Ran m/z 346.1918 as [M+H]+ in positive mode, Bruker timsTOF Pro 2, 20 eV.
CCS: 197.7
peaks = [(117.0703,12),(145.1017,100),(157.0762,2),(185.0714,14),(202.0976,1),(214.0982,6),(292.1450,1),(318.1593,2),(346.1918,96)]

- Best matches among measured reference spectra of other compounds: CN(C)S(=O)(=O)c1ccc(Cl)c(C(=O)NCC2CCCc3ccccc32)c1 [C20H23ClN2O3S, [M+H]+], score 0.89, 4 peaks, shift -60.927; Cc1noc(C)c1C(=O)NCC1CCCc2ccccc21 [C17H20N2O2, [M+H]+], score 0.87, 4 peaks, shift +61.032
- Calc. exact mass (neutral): 345.1841
- Possible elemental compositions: C22H23N3O (+1.2 ppm), C20H28NO2P (-3.6 ppm), C14H27F4N3S (-4.8 ppm), C17H29FNO3P (-6.9 ppm), C11H29ClFN7S (-9.4 ppm); 36 CHNOPSFCl formulas within 10 ppm
- Identify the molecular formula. C22H23N3O
- Name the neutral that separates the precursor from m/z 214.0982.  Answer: C10H12
- Structure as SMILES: O=C(Cc1ccc(-n2cccn2)cc1)NCc1ccc(C2CCC2)cc1
